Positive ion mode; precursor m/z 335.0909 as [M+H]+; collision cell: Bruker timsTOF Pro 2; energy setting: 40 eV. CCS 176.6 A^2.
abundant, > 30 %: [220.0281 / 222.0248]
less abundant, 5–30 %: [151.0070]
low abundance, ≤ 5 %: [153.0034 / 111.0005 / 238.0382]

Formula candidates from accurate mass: C15H15ClN4O3 (+1.1 ppm), C10H12F6N4O2 (-8.4 ppm), C13H22ClF3S2 (+9.8 ppm); 100 CHNOPSFCl formulas within 10 ppm
Proposed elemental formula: C15H15ClN4O3
Interpreted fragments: 220.0281 C10H7ClN3O+
What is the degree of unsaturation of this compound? 10
Deduced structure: Cc1nc(C(=O)N2CCCC2C(=O)O)nn1-c1ccc(Cl)cc1
